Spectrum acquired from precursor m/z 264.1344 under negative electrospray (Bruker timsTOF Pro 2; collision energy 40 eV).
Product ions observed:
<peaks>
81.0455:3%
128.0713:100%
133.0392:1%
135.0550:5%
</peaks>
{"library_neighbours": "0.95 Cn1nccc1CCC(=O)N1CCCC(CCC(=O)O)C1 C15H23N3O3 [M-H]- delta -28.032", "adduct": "[M-H]-", "formula": "C13H19N3O3", "precursor_ion": "C13H18N3O3-", "smiles": "Cn1nccc1CCC(=O)N1CCCCC1C(=O)O"}
